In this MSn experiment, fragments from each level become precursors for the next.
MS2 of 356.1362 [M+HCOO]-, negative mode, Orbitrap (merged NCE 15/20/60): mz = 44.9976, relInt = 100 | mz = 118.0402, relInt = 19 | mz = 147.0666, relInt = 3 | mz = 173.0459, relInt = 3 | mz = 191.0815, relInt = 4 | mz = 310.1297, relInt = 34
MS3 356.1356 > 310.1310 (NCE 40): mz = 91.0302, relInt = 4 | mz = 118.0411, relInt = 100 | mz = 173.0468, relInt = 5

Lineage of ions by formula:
C17H18N5O4- -(CH2O2)-> C16H16N5O2-
Question: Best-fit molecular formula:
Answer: C16H17N5O2
Question: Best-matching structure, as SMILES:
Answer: c1cc(OC)ccc1CNC(=O)NCc1nnc2ccccn12
